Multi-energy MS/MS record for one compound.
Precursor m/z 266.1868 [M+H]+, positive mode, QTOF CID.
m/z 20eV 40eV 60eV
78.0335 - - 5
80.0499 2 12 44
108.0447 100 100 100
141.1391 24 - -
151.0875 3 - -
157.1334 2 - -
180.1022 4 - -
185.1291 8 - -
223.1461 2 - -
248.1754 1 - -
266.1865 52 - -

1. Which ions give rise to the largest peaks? 141.1391 C8H17N2+, 108.0447 C6H6NO+, 80.0499 C5H6N+
2. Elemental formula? C14H23N3O2
3. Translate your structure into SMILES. CCC(O)CN1CCN(C(=O)c2cccn2C)CC1
